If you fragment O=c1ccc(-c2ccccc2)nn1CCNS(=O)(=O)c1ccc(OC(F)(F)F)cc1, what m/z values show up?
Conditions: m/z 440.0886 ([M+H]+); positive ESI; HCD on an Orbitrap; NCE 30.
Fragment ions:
<pre>
173.0710|6;
198.1025|6;
199.0865|100;
208.9879|6;
213.0897|8;
268.0252|4;
440.0881|8
</pre>
